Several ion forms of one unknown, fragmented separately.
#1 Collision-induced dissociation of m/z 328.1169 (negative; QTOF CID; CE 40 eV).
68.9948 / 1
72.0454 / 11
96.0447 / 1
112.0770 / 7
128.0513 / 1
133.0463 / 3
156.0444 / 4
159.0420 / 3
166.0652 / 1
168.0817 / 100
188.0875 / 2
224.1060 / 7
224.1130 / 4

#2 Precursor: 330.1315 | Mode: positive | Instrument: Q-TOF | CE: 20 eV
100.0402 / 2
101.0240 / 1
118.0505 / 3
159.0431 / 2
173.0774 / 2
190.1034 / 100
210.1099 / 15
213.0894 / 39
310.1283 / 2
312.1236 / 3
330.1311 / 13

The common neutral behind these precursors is 329.1242 from 328.1169 as [M-H]-; 329.1242 from 330.1315 as [M+H]+.
FORMULA	C16H18F3NO3
FRAGMENTS	from the [M-H]- precursor, 224.1060 C15H14NO-, 168.0817 C12H10N-, 159.0420 C8H6F3-, 112.0770 C6H10NO-, 72.0454 C3H6NO-
SMILES	CC(C(=O)O)C(=O)NC1CCCC1c1ccccc1C(F)(F)F
